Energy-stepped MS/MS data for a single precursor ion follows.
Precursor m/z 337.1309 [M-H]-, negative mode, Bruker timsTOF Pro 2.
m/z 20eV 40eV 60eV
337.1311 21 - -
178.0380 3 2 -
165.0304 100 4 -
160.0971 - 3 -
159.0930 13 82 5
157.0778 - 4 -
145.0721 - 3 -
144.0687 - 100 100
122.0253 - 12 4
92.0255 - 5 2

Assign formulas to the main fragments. 165.0304 C7H5N2O3-; 159.0930 C10H11N2-; 122.0253 C6H4NO2-. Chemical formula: C18H18N4O3. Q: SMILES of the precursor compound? Cc1ccc2c(c1)nc(CCNC(=O)c1ccc([N+](=O)[O-])cc1)n2C.
